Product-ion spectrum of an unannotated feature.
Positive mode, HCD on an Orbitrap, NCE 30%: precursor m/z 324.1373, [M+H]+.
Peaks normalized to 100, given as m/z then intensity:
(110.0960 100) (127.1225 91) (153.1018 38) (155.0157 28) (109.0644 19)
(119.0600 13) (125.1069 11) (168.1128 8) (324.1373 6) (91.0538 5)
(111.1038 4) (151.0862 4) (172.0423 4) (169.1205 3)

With [M+H]+ as the ion type, we get M = 324.1373 - 1.0073 = 323.1300.
Formula: C15H21N3O3S, -1.0 ppm, RDBE 7 (one of 20 candidates at 5 ppm).
Here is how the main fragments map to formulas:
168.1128 C8H14N3O+, loss of C7H8O2S
155.0157 C7H7O2S+, loss of C8H15N3O
153.1018 C8H13N2O+, loss of C7H9NO2S
127.1225 C7H15N2+, loss of C8H7NO3S
125.1069 C7H13N2+, loss of C8H9NO3S
119.0600 C7H7N2+, loss of C8H15NO3S
111.1038 C7H13N+, loss of C8H9N2O3S
110.0960 C7H12N+, loss of C8H10N2O3S
91.0538 C7H7+, loss of C8H15N3O3S
Each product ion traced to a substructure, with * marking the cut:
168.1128 *NC(=O)NN1CC2CCCC2C1
155.0157 *S(=O)(=O)c1ccc(C)cc1
153.1018 *C(=O)NN1CC2CCCC2C1
127.1225 *NN1CC2CCCC2C1
The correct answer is gliclazide, C15H21N3O3S, SMILES Cc1ccc(S(=O)(=O)NC(=O)NN2CC3CCCC3C2)cc1.
What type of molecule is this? Benzenesulfonamides
